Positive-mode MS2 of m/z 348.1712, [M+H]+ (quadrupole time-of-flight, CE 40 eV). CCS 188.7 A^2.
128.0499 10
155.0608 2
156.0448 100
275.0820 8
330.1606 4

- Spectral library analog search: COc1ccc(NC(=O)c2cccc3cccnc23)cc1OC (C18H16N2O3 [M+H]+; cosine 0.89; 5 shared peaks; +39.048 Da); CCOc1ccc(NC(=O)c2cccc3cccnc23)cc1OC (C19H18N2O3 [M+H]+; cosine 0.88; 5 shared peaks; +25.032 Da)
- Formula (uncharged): C21H21N3O2
- What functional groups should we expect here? amide; benzene ring; pyridine
- What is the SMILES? c12ncccc1cccc2C(=O)Nc1ccc(C(=O)N(CC)CC)cc1
- Exam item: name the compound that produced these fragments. N-[4-(diethylcarbamoyl)phenyl]quinoline-8-carboxamide
